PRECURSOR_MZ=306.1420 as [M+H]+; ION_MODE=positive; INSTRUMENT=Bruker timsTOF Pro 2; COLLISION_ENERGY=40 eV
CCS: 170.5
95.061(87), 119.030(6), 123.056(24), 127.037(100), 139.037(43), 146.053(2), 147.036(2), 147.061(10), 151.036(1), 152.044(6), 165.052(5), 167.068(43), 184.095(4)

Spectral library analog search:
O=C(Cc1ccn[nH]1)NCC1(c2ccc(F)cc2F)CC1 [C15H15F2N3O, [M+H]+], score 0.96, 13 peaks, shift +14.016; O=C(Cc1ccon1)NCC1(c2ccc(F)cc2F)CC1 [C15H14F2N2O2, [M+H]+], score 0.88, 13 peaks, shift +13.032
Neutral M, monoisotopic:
305.1340
Chemical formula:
C16H17F2N3O
Which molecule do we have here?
N-{[1-(2,4-difluorophenyl)cyclopropyl]methyl}-2-(5-methyl-1H-pyrazol-3-yl)acetamide
SMILES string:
Cc1cc(CC(=O)NCC2(c3ccc(F)cc3F)CC2)n[nH]1
